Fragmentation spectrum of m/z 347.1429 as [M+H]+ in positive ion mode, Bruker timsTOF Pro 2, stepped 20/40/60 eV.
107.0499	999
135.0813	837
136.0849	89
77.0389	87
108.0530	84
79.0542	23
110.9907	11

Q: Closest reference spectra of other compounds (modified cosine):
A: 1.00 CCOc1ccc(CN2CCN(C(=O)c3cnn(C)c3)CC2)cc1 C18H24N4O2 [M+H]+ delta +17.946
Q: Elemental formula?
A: C18H22N2O3S
Q: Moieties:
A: amide, benzene ring, thiophene
Q: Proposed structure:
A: CCOc1ccc(CN(C)C(=O)CCNC(=O)c2ccsc2)cc1
